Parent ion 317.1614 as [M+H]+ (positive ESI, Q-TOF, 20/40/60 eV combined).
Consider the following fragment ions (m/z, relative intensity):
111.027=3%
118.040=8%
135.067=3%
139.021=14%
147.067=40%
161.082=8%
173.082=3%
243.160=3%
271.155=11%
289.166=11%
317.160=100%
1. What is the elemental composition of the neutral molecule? C16H20N4O3
2. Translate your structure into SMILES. O=C(O)C1CCC(C2CCN(c3ncnc4[nH]ccc34)CC2)O1
